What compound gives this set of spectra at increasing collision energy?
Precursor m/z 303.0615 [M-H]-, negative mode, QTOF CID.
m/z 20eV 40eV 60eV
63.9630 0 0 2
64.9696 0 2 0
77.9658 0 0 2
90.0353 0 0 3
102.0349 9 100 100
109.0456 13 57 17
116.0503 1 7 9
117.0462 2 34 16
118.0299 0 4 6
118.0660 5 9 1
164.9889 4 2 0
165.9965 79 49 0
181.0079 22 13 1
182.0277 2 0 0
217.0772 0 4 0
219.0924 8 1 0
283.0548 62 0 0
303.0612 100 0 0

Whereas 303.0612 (C15H12FN2O2S-) is the most intense fragment under gentle conditions, 102.0349 (C7H4N-) prevails under harsh ones.
{"formula": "C15H13FN2O2S", "smiles": "N#Cc1cccc(S(=O)(=O)NCCc2ccccc2F)c1"}
